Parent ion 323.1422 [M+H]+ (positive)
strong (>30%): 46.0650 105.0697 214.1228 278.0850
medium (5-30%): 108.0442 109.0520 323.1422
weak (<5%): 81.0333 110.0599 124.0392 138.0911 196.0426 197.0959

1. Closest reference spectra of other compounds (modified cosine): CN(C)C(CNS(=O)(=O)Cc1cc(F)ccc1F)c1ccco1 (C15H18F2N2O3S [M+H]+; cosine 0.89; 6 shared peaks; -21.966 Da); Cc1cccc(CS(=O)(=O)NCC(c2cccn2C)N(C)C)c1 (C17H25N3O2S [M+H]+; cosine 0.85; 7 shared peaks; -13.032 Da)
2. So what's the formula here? C16H22N2O3S
3. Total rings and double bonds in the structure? 7
4. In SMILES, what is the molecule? S(=O)(=O)(CCc1ccccc1)NCC(c1ccco1)N(C)C
5. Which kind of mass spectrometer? Orbitrap ID-X
6. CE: NCE 20%
